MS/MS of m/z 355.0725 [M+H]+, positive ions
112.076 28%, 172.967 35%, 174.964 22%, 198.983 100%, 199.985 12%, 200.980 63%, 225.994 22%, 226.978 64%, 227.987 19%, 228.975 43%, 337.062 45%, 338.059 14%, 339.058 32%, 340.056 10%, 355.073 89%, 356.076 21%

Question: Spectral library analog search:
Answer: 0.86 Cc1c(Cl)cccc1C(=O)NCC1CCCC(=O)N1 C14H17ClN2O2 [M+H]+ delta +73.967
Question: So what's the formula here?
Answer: C15H16Cl2N4O2
Question: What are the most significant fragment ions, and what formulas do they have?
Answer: 337.062 C15H15Cl2N4O+, 226.978 C9H5Cl2N2O+, 225.994 C9H6Cl2N3+, 198.983 C8H5Cl2N2+, 112.076 C6H10NO+
Question: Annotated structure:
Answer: CC1NC(=O)CCC1NC(=O)Cc1cn2cc(Cl)cc(Cl)c2n1
Question: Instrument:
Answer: Bruker timsTOF Pro 2
Question: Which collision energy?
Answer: 20/40/60 eV combined
Question: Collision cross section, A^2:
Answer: 178.1
